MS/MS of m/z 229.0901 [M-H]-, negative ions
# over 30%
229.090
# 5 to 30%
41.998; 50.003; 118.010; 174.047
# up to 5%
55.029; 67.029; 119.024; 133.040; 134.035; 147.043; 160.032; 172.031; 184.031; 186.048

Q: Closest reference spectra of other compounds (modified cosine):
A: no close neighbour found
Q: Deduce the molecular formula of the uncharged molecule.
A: C9H12F2N4O
Q: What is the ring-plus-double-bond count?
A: 5
Q: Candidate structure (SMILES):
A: O=c1cc(C(F)F)[nH]c(N2CCNCC2)n1
Q: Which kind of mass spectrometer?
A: Orbitrap ID-X
Q: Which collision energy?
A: merged NCE 20/45/60
